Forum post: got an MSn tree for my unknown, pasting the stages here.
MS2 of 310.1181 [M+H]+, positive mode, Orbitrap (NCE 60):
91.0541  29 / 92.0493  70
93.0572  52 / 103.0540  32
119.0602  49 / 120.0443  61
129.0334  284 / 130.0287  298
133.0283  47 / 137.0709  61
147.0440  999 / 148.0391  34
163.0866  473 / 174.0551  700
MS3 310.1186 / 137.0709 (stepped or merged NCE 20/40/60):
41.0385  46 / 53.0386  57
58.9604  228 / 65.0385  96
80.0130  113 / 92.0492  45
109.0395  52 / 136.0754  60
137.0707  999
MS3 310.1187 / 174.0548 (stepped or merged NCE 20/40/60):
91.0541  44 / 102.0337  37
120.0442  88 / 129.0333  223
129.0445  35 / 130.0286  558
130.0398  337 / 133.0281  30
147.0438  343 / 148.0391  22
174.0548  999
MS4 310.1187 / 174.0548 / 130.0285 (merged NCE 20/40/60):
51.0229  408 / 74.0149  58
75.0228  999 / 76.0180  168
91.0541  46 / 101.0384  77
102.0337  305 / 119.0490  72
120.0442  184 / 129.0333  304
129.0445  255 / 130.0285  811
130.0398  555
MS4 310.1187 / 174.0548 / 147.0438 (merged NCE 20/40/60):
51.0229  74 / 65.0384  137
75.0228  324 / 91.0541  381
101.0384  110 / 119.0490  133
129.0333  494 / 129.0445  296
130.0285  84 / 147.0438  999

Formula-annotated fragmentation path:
C17H16N3O3+, minus C10H7NO2 gives C7H9N2O+
C17H16N3O3+, minus C7H8N2O gives C10H8NO2+, minus C2H4O gives C8H4NO+
C17H16N3O3+, minus C7H8N2O gives C10H8NO2+, minus CHN gives C9H7O2+
Formula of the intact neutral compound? C17H15N3O3. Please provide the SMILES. O=C1c2ccccc2C(=O)N1CCn1nc(C2CC2)ccc1=O.
